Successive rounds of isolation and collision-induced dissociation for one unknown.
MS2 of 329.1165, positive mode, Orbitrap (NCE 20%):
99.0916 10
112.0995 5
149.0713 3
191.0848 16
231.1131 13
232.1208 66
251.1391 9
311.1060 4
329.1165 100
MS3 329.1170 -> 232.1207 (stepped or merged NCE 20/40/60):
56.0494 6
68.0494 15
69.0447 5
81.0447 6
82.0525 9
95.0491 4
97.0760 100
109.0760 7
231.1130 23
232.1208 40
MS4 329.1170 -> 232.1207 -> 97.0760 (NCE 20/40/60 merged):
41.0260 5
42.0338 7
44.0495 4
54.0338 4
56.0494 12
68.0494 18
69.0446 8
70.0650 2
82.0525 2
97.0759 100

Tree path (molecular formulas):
C14H21N2O5S+ -(CH5O3S)-> C13H16N2O2+ -(C8H7O2)-> C5H9N2+
1. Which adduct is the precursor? [M+H]+
2. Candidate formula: C14H20N2O5S
3. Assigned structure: CS(=O)(=O)N1CCN(CCOc2cccc(C(=O)O)c2)CC1
